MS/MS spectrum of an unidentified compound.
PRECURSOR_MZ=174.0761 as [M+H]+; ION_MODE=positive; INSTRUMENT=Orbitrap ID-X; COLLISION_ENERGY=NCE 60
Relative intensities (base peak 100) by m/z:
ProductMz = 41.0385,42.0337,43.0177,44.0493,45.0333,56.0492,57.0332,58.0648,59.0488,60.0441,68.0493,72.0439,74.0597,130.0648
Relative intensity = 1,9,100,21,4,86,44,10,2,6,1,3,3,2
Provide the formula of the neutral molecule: C7H11NO4. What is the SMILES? CC(=O)N1CC(OCC(=O)O)C1. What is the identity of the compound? 2-[(1-acetylazetidin-3-yl)oxy]acetic acid.
